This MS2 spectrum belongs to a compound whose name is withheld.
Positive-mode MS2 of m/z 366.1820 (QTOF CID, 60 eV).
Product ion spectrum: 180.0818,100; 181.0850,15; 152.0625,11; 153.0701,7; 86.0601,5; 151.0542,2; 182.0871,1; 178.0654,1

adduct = [M+H]+
formula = C21H23N3O3
smiles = NC(=O)CC1COCCN1C(=O)CCn1c2ccccc2c2ccccc21
